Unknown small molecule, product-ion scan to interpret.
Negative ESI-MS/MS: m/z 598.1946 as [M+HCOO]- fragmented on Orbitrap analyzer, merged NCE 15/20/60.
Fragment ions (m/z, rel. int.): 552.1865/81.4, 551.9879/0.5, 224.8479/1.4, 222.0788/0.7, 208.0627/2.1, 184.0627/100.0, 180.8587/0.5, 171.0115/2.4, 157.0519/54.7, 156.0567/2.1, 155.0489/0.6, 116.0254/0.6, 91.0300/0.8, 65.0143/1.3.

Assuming [M+HCOO]-, what neutral mass results? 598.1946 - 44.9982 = 553.1964 Da.
Q: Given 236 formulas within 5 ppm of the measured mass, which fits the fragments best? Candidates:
C26H23F4N9O +0.4 ppm, 99%
C22H28F5N5O6 +0.8 ppm, 99%
C28H27ClF3N7 -0.8 ppm, 99%
Fragments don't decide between C26H23F4N9O and C22H28F5N5O6 here. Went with C26H23F4N9O (+0.4 ppm, RDBE 18).
Assigned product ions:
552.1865 C26H22F4N9O-, loss of formic acid from the adduct (CH2O2)
184.0627 C9H6N5-, loss of C18H18F4N4O3
157.0519 C8H5N4-, loss of C19H19F4N5O3
These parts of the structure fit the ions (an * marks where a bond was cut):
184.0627 *n1cc(-c2ncnc3[nH]ccc23)cn1
157.0519 *c1cnn(C2(CC#N)CN(*)C2)c1
Class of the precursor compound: Pyridinecarboxylic acids and derivatives
Top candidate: Itacitinib, C26H23F4N9O, SMILES N#CCC1(n2cc(-c3ncnc4[nH]ccc34)cn2)CN(C2CCN(C(=O)c3ccnc(C(F)(F)F)c3F)CC2)C1
